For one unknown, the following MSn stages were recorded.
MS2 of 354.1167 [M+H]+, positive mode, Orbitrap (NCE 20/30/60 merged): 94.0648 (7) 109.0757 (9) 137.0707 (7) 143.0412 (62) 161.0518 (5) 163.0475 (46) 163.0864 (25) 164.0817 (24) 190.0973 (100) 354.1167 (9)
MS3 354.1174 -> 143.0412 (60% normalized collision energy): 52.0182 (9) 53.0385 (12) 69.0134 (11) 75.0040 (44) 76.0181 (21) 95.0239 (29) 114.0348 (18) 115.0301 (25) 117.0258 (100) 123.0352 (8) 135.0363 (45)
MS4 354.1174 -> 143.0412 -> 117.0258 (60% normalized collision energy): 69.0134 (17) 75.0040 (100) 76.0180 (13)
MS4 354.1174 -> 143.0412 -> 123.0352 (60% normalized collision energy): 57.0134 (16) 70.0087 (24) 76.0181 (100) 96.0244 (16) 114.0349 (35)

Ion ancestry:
C15H15F3N5O2+ -(C9H10FN3O2)-> C6H5F2N2+ -(C2H2)-> C4H3F2N2+
C15H15F3N5O2+ -(C9H10FN3O2)-> C6H5F2N2+ -(FH)-> C6H4FN2+
1. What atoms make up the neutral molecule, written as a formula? C15H14F3N5O2
2. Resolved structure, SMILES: Cc1ccc(-c2noc(C(C)n3ccc(C(F)(F)F)n3)n2)c(=O)n1C
